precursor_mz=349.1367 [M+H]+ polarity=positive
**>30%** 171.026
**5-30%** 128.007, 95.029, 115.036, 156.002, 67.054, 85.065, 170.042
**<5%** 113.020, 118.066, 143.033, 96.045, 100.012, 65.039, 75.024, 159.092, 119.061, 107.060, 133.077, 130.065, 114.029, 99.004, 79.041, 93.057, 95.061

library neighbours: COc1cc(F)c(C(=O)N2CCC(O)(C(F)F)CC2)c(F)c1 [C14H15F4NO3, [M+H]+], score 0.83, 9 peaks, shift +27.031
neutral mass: 348.1285
formula: C18H18F2N2O3
fragments: 171.026 C8H5F2O2+; 156.002 C7H2F2O2+; 128.007 C6H2F2O+; 115.036 C6H5F2+; 95.029 C6H4F+
smiles: n1ccc(N(CC2CCCO2)C(=O)c2c(F)cc(OC)cc2F)cc1
instrument: Bruker timsTOF Pro 2
collision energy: 60 eV
ccs: 179.3
